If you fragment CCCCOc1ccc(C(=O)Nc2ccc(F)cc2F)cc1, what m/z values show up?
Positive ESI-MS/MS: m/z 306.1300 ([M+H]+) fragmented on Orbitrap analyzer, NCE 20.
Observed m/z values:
dominant, >30%:
306.1306	177.0913
intermediate, 5-30%:
121.0285	95.0492
minor, <5%:
250.0675	57.0699	151.1115
